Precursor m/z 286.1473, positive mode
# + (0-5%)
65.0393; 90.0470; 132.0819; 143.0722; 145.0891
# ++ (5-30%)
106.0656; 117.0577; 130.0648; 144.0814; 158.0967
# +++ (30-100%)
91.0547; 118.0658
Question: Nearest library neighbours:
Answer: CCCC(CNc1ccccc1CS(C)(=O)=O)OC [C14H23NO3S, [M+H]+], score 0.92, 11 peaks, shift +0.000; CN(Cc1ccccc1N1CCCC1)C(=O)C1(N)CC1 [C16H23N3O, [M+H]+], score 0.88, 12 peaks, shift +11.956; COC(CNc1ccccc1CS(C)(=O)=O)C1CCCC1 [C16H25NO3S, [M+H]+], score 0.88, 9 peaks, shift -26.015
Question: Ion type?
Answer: [M+H]+
Question: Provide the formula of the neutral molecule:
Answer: C14H23NO3S
Question: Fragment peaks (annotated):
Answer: 144.0814 C10H10N+; 118.0658 C8H8N+; 91.0547 C7H7+
Question: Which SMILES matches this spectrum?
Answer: CCC(C)(CNc1ccccc1CS(C)(=O)=O)OC
Question: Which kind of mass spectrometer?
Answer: Bruker timsTOF Pro 2
Question: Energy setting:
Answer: 60 eV
Question: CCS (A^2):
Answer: 164.4
